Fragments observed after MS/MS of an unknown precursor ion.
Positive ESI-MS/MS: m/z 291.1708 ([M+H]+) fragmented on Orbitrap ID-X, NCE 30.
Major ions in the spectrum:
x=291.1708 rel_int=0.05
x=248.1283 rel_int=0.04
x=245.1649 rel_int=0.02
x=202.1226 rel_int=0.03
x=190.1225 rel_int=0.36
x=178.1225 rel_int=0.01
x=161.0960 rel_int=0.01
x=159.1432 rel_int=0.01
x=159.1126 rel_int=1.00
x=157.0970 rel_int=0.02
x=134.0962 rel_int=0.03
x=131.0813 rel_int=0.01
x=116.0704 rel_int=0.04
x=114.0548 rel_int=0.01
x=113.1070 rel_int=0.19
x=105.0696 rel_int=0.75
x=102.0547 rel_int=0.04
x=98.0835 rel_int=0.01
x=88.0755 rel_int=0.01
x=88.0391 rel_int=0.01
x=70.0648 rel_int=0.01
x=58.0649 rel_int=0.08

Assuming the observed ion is [M+H]+, M is 291.1708 - 1.0073 = 290.1635 Da.
Searched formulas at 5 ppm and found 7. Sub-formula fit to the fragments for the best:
C9H22N8OS -0.7 ppm, 42%
C16H22N2O3 +1.7 ppm, 100%
C13H23FN2O4 -2.3 ppm, 55%
C14H24F2N2S +2.4 ppm, 41%
The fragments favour C16H22N2O3 (+1.7 ppm; RDBE 7).
Annotated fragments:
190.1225 C12H16NO+, loss of C4H7NO2
159.1126 C7H15N2O2+, loss of C9H8O
116.0704 C5H10NO2+, loss of C11H13NO
113.1070 C6H13N2+, loss of C10H10O3
105.0696 C8H9+, loss of C8H14N2O3
102.0547 C4H8NO2+, loss of C12H15NO
58.0649 C3H8N+, loss of C13H15NO3
Candidate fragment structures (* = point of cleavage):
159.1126 *N1CCCN(CC(=O)O)CC1
113.1070 *CN1CCCN(*)CC1
105.0696 *C(C)c1ccccc1
The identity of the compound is CC(C(=O)N1CCCN(CC(=O)O)CC1)c1ccccc1, formula C16H22N2O3.
